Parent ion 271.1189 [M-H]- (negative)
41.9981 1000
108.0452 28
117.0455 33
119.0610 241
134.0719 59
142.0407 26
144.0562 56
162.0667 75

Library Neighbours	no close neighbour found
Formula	C14H16N4O2
Precursor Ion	C14H15N4O2-
Fragments	162.0667 C8H8N3O-, 119.0610 C7H7N2-, 41.9981 CNO-
Smiles	O=C(NOCc1cccnc1)C1CCCc2cn[nH]c21
Instrument	Orbitrap ID-X
Collision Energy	60% (normalized)
